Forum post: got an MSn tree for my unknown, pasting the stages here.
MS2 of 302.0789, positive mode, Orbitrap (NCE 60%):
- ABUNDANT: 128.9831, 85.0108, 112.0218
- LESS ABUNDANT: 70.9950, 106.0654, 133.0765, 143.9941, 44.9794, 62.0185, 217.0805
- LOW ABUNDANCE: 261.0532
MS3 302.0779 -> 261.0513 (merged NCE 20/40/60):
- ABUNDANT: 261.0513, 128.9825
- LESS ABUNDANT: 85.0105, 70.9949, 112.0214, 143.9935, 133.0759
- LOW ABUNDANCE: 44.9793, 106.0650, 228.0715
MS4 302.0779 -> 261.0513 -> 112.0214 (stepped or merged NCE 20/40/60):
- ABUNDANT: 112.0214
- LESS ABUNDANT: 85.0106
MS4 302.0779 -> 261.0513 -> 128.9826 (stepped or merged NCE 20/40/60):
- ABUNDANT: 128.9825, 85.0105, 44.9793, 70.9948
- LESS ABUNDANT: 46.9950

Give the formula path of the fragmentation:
C15H16N3S2+ -(C2H3N)-> C13H13N2S2+ -(C8H7NS)-> C5H6NS+
Which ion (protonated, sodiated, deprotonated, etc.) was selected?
[M+H]+
Predicted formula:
C15H15N3S2
Predicted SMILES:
Cc1ccc(Nc2nc(-c3sc(C)nc3C)cs2)cc1
